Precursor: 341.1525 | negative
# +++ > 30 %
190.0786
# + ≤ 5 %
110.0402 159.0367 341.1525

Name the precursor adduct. [M-H]-. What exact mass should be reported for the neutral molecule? 342.1604. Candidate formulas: C12H19F5N6 (+1.9 ppm), C17H19FN6O (-1.9 ppm), C19H23ClN4 (-3.9 ppm), C9H26N8O2S2 (-6.5 ppm), C13H31N2O2PS2 (+9.7 ppm); 57 CHNOPSFCl formulas within 10 ppm. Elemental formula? C17H19FN6O. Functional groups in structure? urea; benzene ring; pyrazole; aryl fluoride. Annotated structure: Cc1cc(NC(=O)NCCc2ccnn2C)nn1-c1cccc(F)c1. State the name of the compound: 3-[1-(3-fluorophenyl)-5-methyl-1H-pyrazol-3-yl]-1-[2-(1-methyl-1H-pyrazol-5-yl)ethyl]urea. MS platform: Bruker timsTOF Pro 2. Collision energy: stepped 20/40/60 eV. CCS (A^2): 187.6.
